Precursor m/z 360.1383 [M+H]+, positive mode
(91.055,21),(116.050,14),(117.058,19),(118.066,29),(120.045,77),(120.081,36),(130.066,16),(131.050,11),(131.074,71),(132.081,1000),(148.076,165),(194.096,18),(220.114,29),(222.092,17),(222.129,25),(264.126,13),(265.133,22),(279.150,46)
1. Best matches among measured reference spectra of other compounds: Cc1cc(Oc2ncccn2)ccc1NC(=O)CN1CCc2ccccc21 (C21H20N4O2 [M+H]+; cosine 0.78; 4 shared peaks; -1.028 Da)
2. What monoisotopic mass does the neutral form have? 359.1304
3. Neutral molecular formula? C18H21N3O3S
4. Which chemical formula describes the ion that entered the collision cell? C18H22N3O3S+
5. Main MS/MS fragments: 148.076 C9H10NO+, 132.081 C9H10N+, 120.045 C7H6NO+
6. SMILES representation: CNC(=O)c1ccc(CN2CCCc3ccc(S(N)(=O)=O)cc32)cc1
7. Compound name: N-methyl-4-[(7-sulfamoyl-1,2,3,4-tetrahydroquinolin-1-yl)methyl]benzamide
8. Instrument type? Bruker timsTOF Pro 2
9. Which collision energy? 40 eV
10. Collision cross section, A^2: 178.3
